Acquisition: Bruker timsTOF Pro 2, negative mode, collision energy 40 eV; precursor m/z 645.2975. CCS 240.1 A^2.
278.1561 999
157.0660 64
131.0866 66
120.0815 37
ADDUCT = [2M-H]-
NEUTRAL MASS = 323.1521
FORMULA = C20H21NO3
PRECURSOR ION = C40H41N2O6-
FRAGMENTS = 278.1561 C19H20NO-; 157.0660 C11H9O-; 131.0866 C10H11-; 120.0815 C8H10N-
GROUPS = carboxylic acid, amide, benzene ring
NAME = 2-{3-[2-(2,3-dihydro-1H-inden-5-yl)acetamido]phenyl}propanoic acid
SMILES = c1(CC(=O)Nc2cccc(C(C)C(=O)O)c2)ccc2c(c1)CCC2
